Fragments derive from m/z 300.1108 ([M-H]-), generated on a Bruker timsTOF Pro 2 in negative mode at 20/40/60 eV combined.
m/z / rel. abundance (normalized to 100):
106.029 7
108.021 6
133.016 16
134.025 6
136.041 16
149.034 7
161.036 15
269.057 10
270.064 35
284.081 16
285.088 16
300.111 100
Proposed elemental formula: C14H15N5O3
Translate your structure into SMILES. COc1ccc(CNc2nc(=O)c3cn[nH]c3[nH]2)cc1OC
